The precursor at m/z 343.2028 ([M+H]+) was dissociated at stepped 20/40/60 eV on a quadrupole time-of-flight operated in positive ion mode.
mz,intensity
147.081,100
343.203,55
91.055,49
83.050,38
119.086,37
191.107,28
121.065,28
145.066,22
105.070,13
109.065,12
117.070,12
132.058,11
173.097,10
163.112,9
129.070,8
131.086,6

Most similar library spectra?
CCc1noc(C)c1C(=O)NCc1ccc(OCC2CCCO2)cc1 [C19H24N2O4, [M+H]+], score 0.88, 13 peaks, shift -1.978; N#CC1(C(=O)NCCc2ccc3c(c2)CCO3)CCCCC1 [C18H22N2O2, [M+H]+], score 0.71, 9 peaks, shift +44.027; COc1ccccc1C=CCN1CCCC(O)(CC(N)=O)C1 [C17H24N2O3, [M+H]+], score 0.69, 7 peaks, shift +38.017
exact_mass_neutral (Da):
342.1943
Possible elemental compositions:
C17H33ClF2S (-1.3 ppm), C19H31ClO3 (-1.9 ppm), C20H26N2O3 (+3.5 ppm); 39 CHNOPSFCl formulas within 10 ppm
Top-ranked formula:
C20H26N2O3
Annotate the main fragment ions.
147.081 C10H11O+, 91.055 C7H7+, 83.050 C5H7O+
What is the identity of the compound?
({2-[(oxolan-2-yl)methoxy]phenyl}methyl)[(4,5,6,7-tetrahydro-1,2-benzoxazol-3-yl)methyl]amine
Any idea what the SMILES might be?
c1ccc(OCC2CCCO2)c(CNCc2noc3c2CCCC3)c1
